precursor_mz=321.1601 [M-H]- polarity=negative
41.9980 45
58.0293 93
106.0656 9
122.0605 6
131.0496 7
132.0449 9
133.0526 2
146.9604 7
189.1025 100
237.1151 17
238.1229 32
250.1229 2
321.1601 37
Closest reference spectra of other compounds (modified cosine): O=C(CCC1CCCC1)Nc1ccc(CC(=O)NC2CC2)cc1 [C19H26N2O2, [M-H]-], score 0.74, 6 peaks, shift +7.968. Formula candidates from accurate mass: C12H23F5N2O2 (-1.8 ppm), C20H22N2O2 (-2.3 ppm), C11H24FN6O2P (-2.7 ppm); 13 CHNOPSFCl formulas within 5 ppm. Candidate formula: C20H22N2O2. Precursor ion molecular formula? C20H21N2O2-. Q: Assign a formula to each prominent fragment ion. 189.1025 C11H13N2O-; 58.0293 C2H4NO-; 41.9980 CNO-. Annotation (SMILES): c1cc(NC(=O)CCc2ccccc2)ccc1CC(=O)NC1CC1. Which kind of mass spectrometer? Orbitrap ID-X. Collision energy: NCE 45%.
